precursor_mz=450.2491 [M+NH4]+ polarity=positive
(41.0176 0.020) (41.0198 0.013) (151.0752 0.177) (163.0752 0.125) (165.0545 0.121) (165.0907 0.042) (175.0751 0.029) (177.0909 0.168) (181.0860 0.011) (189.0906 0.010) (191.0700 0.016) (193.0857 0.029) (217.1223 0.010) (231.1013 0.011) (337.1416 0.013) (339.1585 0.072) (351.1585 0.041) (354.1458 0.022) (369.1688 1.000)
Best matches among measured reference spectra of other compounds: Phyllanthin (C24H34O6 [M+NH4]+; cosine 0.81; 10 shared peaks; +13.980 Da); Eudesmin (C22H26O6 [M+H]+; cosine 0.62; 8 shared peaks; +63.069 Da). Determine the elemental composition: C24H32O7. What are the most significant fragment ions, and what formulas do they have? 369.1688 C22H25O5+, 351.1585 C22H23O4+, 339.1585 C21H23O4+, 177.0909 C11H13O2+, 165.0907 C10H13O2+, 165.0545 C9H9O3+, 163.0752 C10H11O2+, 151.0752 C9H11O2+. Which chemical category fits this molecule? Lignans, neolignans and related compounds > Dibenzylbutane lignans. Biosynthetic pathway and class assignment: Shikimates and Phenylpropanoids; Lignans; Dibenzylbutane lignans. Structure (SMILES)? C(OC)C(Cc1ccc(OC)c(OC)c1)C(COC)Cc1cc(OC)c2c(c1)OCO2. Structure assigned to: Niranthin. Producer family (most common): Phyllanthaceae. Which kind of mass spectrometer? Orbitrap ID-X. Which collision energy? 20% (normalized).
